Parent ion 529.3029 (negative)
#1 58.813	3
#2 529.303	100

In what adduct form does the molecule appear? [M-H]-
exact_mass_neutral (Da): 530.3104
Formula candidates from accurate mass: C28H42N4O6 (-0.5 ppm), C23H42F4N4O5 (+2.0 ppm), C21H48ClN6O5P (-2.0 ppm), C24H38N10O4 (+4.6 ppm); 94 CHNOPSFCl formulas within 5 ppm
Formula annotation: C28H42N4O6
Degree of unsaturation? 10
Instrument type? Orbitrap ID-X
CE: NCE 20
